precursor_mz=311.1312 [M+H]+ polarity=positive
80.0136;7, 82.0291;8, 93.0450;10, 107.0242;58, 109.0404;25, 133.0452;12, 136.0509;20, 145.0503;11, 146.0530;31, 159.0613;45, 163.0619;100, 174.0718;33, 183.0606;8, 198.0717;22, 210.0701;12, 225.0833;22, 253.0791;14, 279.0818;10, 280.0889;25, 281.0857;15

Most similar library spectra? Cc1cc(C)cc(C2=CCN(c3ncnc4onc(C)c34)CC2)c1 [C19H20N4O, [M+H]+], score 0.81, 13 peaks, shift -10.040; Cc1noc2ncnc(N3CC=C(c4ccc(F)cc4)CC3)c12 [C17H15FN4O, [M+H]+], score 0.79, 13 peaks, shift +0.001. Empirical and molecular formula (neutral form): C17H15FN4O. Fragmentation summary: 280.0889 C16H11FN3O+; 174.0718 C11H9FN+; 163.0619 C7H7N4O+; 159.0613 C11H8F+; 146.0530 C10H7F+. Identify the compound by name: 4-(2-fluorophenyl)-1-{3-methyl-[1,2]oxazolo[5,4-d]pyrimidin-4-yl}-1,2,3,6-tetrahydropyridine. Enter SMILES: Cc1noc2ncnc(N3CC=C(c4ccccc4F)CC3)c12. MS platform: Bruker timsTOF Pro 2. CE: 40 eV.
